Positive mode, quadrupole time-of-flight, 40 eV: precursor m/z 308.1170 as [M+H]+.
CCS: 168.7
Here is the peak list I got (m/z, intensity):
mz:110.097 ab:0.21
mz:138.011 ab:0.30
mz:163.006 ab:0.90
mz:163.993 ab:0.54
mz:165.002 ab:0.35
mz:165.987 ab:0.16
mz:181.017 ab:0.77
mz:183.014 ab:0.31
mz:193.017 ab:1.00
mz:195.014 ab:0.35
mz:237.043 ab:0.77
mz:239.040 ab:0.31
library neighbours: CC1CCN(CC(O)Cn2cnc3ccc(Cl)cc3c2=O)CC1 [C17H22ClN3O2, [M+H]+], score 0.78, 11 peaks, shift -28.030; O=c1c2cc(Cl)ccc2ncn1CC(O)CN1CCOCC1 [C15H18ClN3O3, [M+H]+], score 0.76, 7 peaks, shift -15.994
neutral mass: 307.1088
formula: C15H18ClN3O2
precursor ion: C15H19ClN3O2+
fragments: 237.043 C11H10ClN2O2+; 193.017 C9H6ClN2O+; 181.017 C8H6ClN2O+; 163.006 C8H4ClN2+; 110.097 C7H12N+
smiles: CN(CC(O)Cn1cnc2c(Cl)cccc2c1=O)C1CC1
